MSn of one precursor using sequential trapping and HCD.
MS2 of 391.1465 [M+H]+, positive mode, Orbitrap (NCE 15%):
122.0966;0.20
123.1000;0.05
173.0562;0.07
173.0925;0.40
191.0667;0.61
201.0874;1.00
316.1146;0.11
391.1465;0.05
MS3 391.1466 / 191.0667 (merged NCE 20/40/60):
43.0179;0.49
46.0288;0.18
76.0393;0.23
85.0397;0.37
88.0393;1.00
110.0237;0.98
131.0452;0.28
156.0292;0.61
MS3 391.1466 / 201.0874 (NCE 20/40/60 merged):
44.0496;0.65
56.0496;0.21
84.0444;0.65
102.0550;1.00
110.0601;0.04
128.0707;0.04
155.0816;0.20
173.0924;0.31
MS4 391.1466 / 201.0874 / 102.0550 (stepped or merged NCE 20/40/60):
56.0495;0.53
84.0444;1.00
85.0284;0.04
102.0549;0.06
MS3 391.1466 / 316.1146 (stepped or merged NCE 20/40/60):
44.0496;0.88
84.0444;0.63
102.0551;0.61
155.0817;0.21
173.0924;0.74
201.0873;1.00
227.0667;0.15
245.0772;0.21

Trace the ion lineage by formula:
C14H23N4O9+, minus C8H12N2O4 gives C6H11N2O5+
C14H23N4O9+, minus C6H10N2O5 gives C8H13N2O4+, minus C4H5NO2 gives C4H8NO2+
C14H23N4O9+, minus C2H5NO2 gives C12H18N3O7+
1. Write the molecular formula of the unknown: C14H22N4O9
2. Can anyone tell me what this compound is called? Epitalon
3. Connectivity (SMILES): CC(N)C(=O)NC(CCC(=O)O)C(=O)NC(CC(=O)O)C(=O)NCC(=O)O
